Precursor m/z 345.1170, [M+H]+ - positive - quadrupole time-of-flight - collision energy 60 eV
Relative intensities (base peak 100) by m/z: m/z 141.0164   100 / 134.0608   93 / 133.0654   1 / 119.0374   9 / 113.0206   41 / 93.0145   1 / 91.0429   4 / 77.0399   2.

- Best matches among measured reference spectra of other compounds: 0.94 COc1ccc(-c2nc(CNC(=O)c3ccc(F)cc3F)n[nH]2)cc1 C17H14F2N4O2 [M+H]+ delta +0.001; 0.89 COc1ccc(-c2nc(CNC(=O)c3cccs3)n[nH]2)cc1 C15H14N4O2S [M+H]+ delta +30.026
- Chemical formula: C17H14F2N4O2
- What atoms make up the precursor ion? C17H15F2N4O2+
- Annotated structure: COc1ccc(-c2nc(CNC(=O)c3c(F)cccc3F)n[nH]2)cc1
